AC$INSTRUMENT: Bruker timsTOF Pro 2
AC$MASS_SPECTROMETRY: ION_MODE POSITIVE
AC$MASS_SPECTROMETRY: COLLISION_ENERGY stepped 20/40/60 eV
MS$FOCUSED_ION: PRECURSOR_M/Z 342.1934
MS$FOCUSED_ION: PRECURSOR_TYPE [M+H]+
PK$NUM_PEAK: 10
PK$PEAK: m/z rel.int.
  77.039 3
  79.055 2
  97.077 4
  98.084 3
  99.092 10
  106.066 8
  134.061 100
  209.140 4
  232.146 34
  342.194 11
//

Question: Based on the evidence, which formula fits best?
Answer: C18H23N5O2
Question: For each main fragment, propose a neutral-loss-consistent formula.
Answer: 232.146 C13H18N3O+, 209.140 C10H17N4O+, 134.061 C8H8NO+, 106.066 C7H8N+, 99.092 C5H11N2+, 98.084 C5H10N2+, 97.077 C5H9N2+
Question: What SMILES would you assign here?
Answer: Cc1cnccc1CC(=O)N1CCN(C)C(c2nc(C3CC3)no2)C1
